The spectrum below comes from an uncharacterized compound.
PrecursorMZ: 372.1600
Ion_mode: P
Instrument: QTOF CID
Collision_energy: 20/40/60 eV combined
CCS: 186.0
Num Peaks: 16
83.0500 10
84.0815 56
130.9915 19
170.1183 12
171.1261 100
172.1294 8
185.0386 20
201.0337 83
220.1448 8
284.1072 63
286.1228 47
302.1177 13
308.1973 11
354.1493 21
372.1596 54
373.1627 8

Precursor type [M+H]+; M(neutral) = 372.1600 - 1.0073 = 371.1527 Da.
74 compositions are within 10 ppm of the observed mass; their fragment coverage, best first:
C16H25N3O5S +3.3 ppm, 83%
C14H27F2N3O2S2 +3.9 ppm, 77%
C14H19F2N7O3 +2.6 ppm, 76%
C24H21NO3 +1.6 ppm, 75%
C15H27ClFNO6 +4.4 ppm, 75%
The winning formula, C16H25N3O5S, shows a +3.3 ppm deviation and RDBE 6.
Fragment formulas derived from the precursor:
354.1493 C16H24N3O4S+, loss of water (H2O)
302.1177 C12H20N3O4S+, loss of C4H6O
286.1228 C12H20N3O3S+, loss of C4H6O2
284.1072 C12H18N3O3S+, loss of C4H8O2
171.1261 C9H17NO2+, loss of C7H9N2O3S
130.9915 C3H3N2O2S+, loss of C13H23NO3
84.0815 C5H10N+, loss of C11H16N2O5S
Substructures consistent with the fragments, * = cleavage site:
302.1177 *n1cc(S(=O)(=O)N2CC(C)(C)OC3(CCOC3)C2)cn1
286.1228 *CN(CC(*)(C)C)S(=O)(=O)c1cnn(C2CCOC2)c1
284.1072 *CN(CC(*)(C)C)S(=O)(=O)c1cnn(C2CCOC2)c1
171.1261 *N1CC(C)(C)OC2(CCOC2)C1
Structure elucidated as CC1(C)CN(S(=O)(=O)c2cnn(C3CCOC3)c2)CC2(CCOC2)O1; its formula is C16H25N3O5S.
